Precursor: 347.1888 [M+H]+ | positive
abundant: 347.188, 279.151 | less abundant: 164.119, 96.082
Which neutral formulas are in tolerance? C17H30O5S (+0.4 ppm), C18H23FN4O2 (+2.9 ppm), C21H30S2 (+7.6 ppm); 42 CHNOPSFCl formulas within 10 ppm. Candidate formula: C18H23FN4O2. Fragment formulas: 279.151 C15H20FN2O2+; 96.082 C6H10N+. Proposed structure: O=C(CN1CCCC1Cn1cccn1)NCCOc1cccc(F)c1. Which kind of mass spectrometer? Bruker timsTOF Pro 2. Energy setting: 20 eV. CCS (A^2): 180.3.
